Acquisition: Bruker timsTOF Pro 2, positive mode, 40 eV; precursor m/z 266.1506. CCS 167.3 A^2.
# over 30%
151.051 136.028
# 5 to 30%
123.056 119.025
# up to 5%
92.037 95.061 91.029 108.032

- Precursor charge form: [M+H]+
- Which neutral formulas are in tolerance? C10H20FN3O4 (-1.7 ppm), C13H19N3O3 (+2.6 ppm), C8H20ClN7O (+5.8 ppm), C7H20N7O2P (+6.5 ppm); 10 CHNOPSFCl formulas within 10 ppm
- Deduce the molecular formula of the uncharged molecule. C13H19N3O3
- Top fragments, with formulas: 151.051 C7H7N2O2+, 136.028 C6H4N2O2+, 123.056 C6H7N2O+
- What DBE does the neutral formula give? 6
- Structure, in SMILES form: COc1ncccc1NC(=O)N1CC(C(C)(C)O)C1
